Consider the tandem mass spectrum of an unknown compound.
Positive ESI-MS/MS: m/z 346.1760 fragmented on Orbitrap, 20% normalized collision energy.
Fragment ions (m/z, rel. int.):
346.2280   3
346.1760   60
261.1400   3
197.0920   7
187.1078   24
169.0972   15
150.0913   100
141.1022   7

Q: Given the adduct [M+H]+, what is the neutral mass? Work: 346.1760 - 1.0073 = 345.1687 Da.
The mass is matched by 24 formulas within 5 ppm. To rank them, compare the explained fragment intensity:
C18H23N3O4 -0.4 ppm, 98%
C12H24N7O3P +2.6 ppm, 98%
C15H24FN3O5 -3.7 ppm, 98%
Tied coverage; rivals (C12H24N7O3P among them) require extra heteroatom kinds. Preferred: C18H23N3O4, -0.4 ppm, RDBE 9.
How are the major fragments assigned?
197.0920 C9H13N2O3+, loss of C9H11NO
169.0972 C8H13N2O2+, loss of C10H11NO2
150.0913 C9H12NO+, loss of C9H12N2O3
141.1022 C7H13N2O+, loss of C11H11NO3
Fragment-to-structure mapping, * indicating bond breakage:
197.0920 *C(=O)CN1C(=O)NC(CC)(CC)C1=O
169.0972 *CN1C(=O)NC(CC)(CC)C1=O
150.0913 *N1CCc2ccc(O)cc2C1
Correct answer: CCC1(CC)NC(=O)N(CC(=O)N2CCc3ccc(O)cc3C2)C1=O with formula C18H23N3O4
